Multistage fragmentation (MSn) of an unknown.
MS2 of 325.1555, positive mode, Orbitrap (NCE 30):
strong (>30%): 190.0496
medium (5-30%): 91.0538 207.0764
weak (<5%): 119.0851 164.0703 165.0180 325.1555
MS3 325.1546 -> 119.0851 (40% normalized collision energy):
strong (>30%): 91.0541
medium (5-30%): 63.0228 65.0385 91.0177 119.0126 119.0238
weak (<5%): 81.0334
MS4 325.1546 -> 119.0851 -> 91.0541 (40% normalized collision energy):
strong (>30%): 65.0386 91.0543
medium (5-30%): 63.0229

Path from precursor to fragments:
C19H21N2O3+ -(C10H10N2O3)-> C9H11+ -(C2H4)-> C7H7+
Adduct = [M+H]+
Formula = C19H20N2O3
Smiles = CC(CNC(=O)c1ccc2c(c1)C(=O)NCCO2)c1ccccc1
